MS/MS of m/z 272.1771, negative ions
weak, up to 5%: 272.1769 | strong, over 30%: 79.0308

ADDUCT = [M-H]-
CANDIDATE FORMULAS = C16H23N3O (+1.0 ppm), C15H28ClNO (-5.7 ppm), C11H23F4N3 (+5.7 ppm); 6 CHNOPSFCl formulas within 10 ppm
FORMULA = C16H23N3O
FRAGMENTS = 79.0308 C4H3N2-
GROUPS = amide
SMILES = O=C(NC1CCC2(CCCCC2)CC1)c1ccnnc1
INSTRUMENT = Bruker timsTOF Pro 2
COLLISION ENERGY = 40 eV
CCS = 173.5
